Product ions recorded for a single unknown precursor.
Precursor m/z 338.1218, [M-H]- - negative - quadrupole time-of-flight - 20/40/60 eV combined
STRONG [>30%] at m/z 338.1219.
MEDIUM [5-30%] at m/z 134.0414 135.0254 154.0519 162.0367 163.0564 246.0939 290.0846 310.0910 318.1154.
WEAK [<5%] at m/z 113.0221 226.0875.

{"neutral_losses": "FH (hydrogen fluoride) to 318.1154, C2H4 (ethylene) to 310.0910", "formula": "C17H19F2NO4", "rdbe": "8", "smiles": "CC1CC(C(=O)NC2(c3ccc(F)cc3F)CCC2)OC1C(=O)O", "name": "rac-(2R,3R,5R)-5-{[1-(2,4-difluorophenyl)cyclobutyl]carbamoyl}-3-methyloxolane-2-carboxylic acid"}
